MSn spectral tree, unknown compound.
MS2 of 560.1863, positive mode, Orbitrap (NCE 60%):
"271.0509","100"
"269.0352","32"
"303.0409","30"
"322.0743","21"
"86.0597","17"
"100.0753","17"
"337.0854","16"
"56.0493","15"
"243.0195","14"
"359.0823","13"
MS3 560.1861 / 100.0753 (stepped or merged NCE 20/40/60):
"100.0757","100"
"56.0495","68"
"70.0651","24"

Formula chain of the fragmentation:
C30H28ClFN5O3+, minus C25H18ClFN4O2 gives C5H10NO+
- Precursor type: [M+H]+
- Molecular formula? C30H27ClFN5O3
- Candidate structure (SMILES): CC#CC(=NOCC1COCCN1)c1ccc2ncnc(Nc3ccc(OCc4cccc(F)c4)c(Cl)c3)c2c1
- Title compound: Epertinib
